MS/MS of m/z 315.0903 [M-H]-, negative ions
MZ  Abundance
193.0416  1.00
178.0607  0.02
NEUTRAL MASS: 316.0972
FORMULA: C15H13FN4O3
SMILES: Fc1ccc(NC(=O)Cn2c(=O)c(C#N)cn(CC)c2=O)cc1
NAME: 2-(5-cyano-3-ethyl-2,6-dioxo-1,2,3,6-tetrahydropyrimidin-1-yl)-N-(4-fluorophenyl)acetamide
INSTRUMENT: Bruker timsTOF Pro 2
COLLISION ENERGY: stepped 20/40 eV
CCS: 178.1
